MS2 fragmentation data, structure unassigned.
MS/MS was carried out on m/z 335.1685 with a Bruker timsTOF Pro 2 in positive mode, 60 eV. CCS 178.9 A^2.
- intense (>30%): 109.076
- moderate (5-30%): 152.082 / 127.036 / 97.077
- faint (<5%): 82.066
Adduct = [M+H]+
Neutral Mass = 334.1605
Precursor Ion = C17H21F2N4O+
Fragments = 152.082 C7H10N3O+; 127.036 C7H5F2+; 109.076 C6H9N2+; 97.077 C5H9N2+; 82.066 C5H8N+
Formula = C17H20F2N4O
Rdbe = 9
Groups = urea; benzene ring; pyrazole; aryl fluoride
Name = 1-cyclopropyl-1-[(2,4-difluorophenyl)methyl]-3-[(1,5-dimethyl-1H-pyrazol-4-yl)methyl]urea
Smiles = c1cc(F)cc(F)c1CN(C(=O)NCc1cnn(C)c1C)C1CC1
